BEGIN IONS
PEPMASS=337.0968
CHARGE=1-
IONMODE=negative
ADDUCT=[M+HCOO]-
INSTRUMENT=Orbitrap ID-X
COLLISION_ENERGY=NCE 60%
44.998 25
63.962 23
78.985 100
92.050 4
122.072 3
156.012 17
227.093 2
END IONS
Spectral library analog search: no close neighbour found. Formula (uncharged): C13H16N4O2S. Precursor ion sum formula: C14H17N4O4S-. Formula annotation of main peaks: 156.012 C6H6NO2S-, 78.985 CH3O2S-, 63.962 O2S-. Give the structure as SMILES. CCc1cc(NCc2ccc(S(C)(=O)=O)nc2)ncn1.
